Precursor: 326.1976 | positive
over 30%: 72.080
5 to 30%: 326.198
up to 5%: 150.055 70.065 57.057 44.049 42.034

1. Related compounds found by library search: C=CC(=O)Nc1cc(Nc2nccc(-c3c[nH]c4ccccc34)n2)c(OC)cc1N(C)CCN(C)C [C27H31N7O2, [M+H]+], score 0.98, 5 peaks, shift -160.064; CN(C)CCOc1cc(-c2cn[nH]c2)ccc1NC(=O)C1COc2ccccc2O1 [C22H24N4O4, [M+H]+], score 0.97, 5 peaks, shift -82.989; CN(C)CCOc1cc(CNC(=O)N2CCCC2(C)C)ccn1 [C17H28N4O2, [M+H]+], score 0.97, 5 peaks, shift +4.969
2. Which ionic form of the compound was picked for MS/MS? [M+H]+
3. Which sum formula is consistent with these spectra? C18H23N5O
4. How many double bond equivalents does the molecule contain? 10
5. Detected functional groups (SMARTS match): amide, tertiary amine, benzene ring, imidazole
6. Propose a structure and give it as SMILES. CN(C)CCn1cnc2cc(NC(=O)CCn3cccc3)ccc21
7. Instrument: Orbitrap ID-X
8. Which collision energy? stepped or merged NCE 20/30/60
